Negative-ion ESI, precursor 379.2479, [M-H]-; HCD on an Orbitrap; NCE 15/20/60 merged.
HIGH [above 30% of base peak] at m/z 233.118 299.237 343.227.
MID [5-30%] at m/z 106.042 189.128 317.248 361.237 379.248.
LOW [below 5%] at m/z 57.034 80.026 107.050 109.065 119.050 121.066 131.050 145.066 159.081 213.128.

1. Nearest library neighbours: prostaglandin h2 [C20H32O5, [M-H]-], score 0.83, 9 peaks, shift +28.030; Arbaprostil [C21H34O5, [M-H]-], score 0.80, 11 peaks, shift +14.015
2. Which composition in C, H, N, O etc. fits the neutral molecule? C22H36O5
3. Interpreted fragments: 343.227 C22H31O3-; 299.237 C21H31O-; 233.118 C14H17O3-
4. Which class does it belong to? Fatty acids and conjugates
5. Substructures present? carboxylic acid, ketone, alcohol
6. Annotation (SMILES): C(=CC(O)CC(C)CCCC)C1C(O)CC(=O)C1CCCCC=CC(=O)O
7. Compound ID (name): Limaprost
